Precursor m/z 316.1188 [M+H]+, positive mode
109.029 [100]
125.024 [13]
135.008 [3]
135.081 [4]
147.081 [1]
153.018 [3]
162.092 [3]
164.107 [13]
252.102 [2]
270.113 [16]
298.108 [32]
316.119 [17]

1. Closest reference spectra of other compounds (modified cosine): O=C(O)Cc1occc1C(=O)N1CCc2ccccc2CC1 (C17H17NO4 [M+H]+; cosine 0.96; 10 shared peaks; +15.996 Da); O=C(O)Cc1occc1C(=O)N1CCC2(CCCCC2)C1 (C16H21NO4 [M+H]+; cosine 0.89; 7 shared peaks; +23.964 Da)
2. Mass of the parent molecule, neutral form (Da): 315.1107
3. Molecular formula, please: C17H17NO5
4. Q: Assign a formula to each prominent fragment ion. 298.108 C17H16NO4+; 270.113 C16H16NO3+; 164.107 C10H14NO+; 125.024 C6H5O3+; 109.029 C6H5O2+
5. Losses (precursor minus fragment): H2O (water) to 298.108; CH2O2 (formic acid (or H2O + CO)) to 270.113
6. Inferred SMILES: COc1ccc2c(c1)CN(C(=O)c1ccoc1CC(=O)O)CC2
7. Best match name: 2-[3-(7-methoxy-1,2,3,4-tetrahydroisoquinoline-2-carbonyl)furan-2-yl]acetic acid
8. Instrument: Bruker timsTOF Pro 2
9. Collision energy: 20/40/60 eV combined
